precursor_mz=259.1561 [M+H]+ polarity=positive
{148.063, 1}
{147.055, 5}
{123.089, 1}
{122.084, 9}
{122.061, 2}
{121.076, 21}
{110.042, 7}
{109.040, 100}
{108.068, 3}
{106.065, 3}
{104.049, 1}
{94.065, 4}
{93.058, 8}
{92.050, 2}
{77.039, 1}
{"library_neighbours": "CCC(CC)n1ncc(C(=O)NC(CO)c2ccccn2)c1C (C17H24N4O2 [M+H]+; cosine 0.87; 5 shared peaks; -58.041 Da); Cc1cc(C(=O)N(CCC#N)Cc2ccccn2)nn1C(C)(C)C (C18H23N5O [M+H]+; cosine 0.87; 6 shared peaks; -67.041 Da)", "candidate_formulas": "C14H18N4O (+3.0 ppm), C12H23N2O2P (-3.5 ppm), C13H23ClN2O (-4.1 ppm), C13H22O5 (+8.1 ppm); 10 CHNOPSFCl formulas within 10 ppm", "formula": "C14H18N4O", "smiles": "CCN(C)c1cccc(NC(=O)c2cc(C)n[nH]2)c1", "name": "N-{3-[ethyl(methyl)amino]phenyl}-3-methyl-1H-pyrazole-5-carboxamide", "instrument": "Bruker timsTOF Pro 2", "collision_energy": "60 eV", "ccs": "166.4"}
